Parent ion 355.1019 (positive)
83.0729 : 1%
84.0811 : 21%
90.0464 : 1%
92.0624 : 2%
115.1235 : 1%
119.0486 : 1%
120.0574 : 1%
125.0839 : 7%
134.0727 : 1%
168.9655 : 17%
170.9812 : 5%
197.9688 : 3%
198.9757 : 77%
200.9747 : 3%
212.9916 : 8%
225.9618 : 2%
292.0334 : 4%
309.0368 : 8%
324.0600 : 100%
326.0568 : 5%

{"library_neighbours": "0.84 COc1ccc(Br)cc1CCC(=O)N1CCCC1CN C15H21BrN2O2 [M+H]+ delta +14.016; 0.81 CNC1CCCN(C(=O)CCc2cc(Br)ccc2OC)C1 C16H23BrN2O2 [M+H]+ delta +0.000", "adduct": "[M+H]+", "formula": "C16H23BrN2O2", "precursor_ion": "C16H24BrN2O2+", "neutral_losses": "CH5N (methylamine) to 324.0600", "smiles": "CNCC1CCCN1C(=O)CCc1cc(Br)ccc1OC", "instrument": "Bruker timsTOF Pro 2", "collision_energy": "40 eV", "ccs": "166.7"}
